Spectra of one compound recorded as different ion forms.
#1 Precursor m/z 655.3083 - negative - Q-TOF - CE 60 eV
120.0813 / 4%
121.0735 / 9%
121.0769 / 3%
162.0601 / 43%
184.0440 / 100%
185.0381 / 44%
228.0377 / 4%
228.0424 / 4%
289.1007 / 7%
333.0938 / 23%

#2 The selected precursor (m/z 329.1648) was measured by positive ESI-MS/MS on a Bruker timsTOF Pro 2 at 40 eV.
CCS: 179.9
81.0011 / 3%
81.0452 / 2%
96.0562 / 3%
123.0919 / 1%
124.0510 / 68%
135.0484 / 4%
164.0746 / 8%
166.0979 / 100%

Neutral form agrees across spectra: 328.1578 from 655.3083 as [2M-H]-; 328.1575 from 329.1648 as [M+H]+.
{"formula": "C14H24N4O3S", "fragments": "from the [M+H]+ precursor, 166.0979 C8H12N3O+; 164.0746 C6H14NO2S+; 135.0484 C5H11O2S+; 124.0510 C5H6N3O+", "name": "6-methyl-N-[1-methyl-3-(propan-2-yl)-1H-pyrazol-4-yl]-1,1-dioxo-1lambda6,4-thiazepane-4-carboxamide", "smiles": "CC1CN(C(=O)Nc2cn(C)nc2C(C)C)CCS(=O)(=O)C1"}
